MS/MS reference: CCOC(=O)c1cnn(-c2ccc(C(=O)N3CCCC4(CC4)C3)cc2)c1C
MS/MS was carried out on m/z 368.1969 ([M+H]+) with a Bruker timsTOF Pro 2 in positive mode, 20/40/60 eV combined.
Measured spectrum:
	118.053, 8
	128.050, 5
	155.061, 15
	157.075, 3
	201.067, 15
	229.062, 62
	257.093, 100
	368.198, 41
CCS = 201.2
